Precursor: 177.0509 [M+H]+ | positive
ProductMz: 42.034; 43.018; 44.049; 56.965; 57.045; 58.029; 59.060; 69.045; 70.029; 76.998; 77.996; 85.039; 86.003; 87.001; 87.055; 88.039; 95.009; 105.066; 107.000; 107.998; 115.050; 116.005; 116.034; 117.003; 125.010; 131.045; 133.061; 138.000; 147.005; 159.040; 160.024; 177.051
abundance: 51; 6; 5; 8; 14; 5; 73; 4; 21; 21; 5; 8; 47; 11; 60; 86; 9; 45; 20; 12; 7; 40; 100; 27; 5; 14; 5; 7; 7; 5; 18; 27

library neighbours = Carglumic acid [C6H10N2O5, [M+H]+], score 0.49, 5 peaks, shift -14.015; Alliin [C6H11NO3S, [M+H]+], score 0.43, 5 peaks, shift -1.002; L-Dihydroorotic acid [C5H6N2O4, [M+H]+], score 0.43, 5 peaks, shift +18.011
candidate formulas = C11H6F2 (-0.8 ppm), C5H8N2O5 (+1.7 ppm), C6H12N2S2 (-3.2 ppm)
formula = C5H8N2O5
rdbe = 3
np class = Amino acids and Peptides / Small peptides
smiles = O=C(NCC(N)C(=O)O)C(=O)O
name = Dencichin
main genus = Lathyrus
instrument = Orbitrap ID-X
collision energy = merged NCE 15/20/60
